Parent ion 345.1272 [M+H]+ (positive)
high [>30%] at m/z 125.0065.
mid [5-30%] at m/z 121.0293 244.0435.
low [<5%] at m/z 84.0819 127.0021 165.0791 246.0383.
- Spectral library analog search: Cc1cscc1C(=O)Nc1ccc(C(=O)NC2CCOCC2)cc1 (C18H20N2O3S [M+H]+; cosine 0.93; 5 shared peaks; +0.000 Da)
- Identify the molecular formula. C18H20N2O3S
- Which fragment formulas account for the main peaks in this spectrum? 244.0435 C13H10NO2S+; 125.0065 C6H5OS+
- Degrees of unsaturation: 10
- 2D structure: Cc1cscc1C(=O)Nc1ccc(C(=O)N2CCC(O)CC2)cc1
- MS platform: Bruker timsTOF Pro 2
- CE: 40 eV
- Collision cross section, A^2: 191.6
